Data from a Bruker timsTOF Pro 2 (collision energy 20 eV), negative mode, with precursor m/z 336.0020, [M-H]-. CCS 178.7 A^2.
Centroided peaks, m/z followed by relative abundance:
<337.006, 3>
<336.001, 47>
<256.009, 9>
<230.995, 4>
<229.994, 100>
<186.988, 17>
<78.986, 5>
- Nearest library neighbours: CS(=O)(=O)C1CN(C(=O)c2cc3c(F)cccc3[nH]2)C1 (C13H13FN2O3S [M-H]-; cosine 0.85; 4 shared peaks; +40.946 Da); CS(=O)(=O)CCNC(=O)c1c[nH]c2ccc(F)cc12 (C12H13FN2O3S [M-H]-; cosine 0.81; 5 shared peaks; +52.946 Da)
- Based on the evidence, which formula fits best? C10H16BrN3O3S
- Write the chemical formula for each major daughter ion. 256.009 C9H11BrN3O-; 229.994 C7H9BrN3O-; 186.988 C6H8BrN2-; 78.986 CH3O2S-
- What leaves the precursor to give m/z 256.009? CH4O2S
- Which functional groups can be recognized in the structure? amide, sulfone, pyrazole, aryl bromide
- Inferred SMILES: CC(C)c1n[nH]c(C(=O)NCCS(C)(=O)=O)c1Br
